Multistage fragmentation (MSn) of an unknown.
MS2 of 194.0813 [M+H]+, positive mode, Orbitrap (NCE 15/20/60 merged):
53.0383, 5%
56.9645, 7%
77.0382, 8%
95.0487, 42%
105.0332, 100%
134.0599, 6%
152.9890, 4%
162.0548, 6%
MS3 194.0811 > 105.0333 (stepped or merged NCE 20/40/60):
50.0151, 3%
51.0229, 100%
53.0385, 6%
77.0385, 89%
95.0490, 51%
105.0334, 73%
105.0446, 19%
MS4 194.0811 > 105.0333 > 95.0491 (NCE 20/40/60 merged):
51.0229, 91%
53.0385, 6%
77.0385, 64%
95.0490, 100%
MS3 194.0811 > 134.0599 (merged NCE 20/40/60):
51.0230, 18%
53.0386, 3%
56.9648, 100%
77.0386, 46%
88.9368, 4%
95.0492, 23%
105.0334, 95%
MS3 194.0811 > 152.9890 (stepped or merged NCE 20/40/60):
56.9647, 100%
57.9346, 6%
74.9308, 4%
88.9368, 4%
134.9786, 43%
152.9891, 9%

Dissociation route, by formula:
C10H12NO3+ -(C3H7NO2)-> C7H5O+
C10H12NO3+ -(C2H4O2)-> C8H8NO+
Formula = C10H11NO3
Class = Benzenoids / Benzene and substituted derivatives
Name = N-Benzoyl-DL-alanine
Smiles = CC(NC(=O)c1ccccc1)C(=O)O
